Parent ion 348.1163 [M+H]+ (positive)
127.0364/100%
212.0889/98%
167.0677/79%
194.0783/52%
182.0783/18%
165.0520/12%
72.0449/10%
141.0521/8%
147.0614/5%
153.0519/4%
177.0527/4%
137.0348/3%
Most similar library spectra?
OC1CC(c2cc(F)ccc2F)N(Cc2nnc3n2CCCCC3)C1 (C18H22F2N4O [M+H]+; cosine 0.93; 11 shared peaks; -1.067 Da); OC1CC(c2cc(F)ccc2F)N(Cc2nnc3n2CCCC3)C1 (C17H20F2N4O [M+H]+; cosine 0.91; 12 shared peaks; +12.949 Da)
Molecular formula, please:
C17H15F2N3O3
Top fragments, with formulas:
212.0889 C11H12F2NO+; 167.0677 C10H9F2+; 127.0364 C7H5F2+
Any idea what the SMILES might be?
OC1CC(c2cc(F)ccc2F)N(Cc2nnc(-c3ccco3)o2)C1
Assigned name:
5-(2,5-difluorophenyl)-1-{[5-(furan-2-yl)-1,3,4-oxadiazol-2-yl]methyl}pyrrolidin-3-ol
Instrument:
Bruker timsTOF Pro 2
Collision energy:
40 eV
CCS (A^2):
178.9
